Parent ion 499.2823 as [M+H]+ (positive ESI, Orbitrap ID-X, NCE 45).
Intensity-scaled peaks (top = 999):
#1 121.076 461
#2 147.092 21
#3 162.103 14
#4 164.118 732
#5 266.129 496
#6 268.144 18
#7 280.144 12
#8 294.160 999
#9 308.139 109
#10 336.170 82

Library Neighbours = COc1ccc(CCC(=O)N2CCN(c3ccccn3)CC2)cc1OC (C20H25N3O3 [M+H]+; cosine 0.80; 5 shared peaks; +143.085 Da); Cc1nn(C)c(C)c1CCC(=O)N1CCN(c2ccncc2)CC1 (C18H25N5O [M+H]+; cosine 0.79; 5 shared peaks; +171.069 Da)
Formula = C29H34N6O2
Fragments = 308.139 C18H18N3O2+, 294.160 C18H20N3O+, 266.129 C16H16N3O+, 164.118 C9H14N3+, 121.076 C7H9N2+
Rdbe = 16
Smiles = CCOc1nc2c(c(C)nn2-c2cccc(C)c2)c(C)c1CCC(=O)N1CCN(c2ccccn2)CC1
